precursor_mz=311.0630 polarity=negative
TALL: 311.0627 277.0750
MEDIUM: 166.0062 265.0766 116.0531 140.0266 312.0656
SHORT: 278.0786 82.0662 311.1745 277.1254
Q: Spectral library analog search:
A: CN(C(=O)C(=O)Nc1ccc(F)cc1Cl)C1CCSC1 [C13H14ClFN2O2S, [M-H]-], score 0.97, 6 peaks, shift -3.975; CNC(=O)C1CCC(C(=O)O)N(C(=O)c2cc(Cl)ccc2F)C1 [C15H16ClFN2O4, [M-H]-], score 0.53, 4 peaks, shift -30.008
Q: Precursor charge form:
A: [M-H]-
Q: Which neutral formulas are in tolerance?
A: C14H17ClN2O2S (+1.1 ppm), C7H8F4N8O2 (-1.1 ppm), C7H14ClFN8OS (+6.1 ppm); 73 CHNOPSFCl formulas within 10 ppm
Q: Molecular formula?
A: C14H17ClN2O2S
Q: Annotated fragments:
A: 277.0750 C14H14ClN2O2-, 265.0766 C13H14ClN2O2-, 166.0062 C8H5ClNO-
Q: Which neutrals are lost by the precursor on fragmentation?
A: H2S (hydrogen sulfide) to 277.0750
Q: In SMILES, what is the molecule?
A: c1(C)ccc(NC(=O)C(=O)N(C)C2CCSC2)c(Cl)c1
Q: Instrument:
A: Bruker timsTOF Pro 2
Q: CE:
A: 20/40/60 eV combined
Q: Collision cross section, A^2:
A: 174.5
